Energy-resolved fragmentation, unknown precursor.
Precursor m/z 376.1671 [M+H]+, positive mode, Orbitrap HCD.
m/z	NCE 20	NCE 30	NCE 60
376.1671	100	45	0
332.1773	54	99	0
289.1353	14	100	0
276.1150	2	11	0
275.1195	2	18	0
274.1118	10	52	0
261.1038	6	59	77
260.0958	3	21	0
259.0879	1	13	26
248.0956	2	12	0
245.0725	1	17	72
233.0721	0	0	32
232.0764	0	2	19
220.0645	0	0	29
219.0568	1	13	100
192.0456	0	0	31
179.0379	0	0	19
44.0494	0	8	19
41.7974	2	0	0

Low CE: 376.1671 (C19H23FN3O4+) most intense. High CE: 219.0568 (C11H8FN2O2+) most intense.
FORMULA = C19H22FN3O4
SMILES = c12c(OC)c(N3CCNC(C)C3)c(F)cc1c(=O)c(C(=O)O)cn2C1CC1
NAME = Gatifloxacin
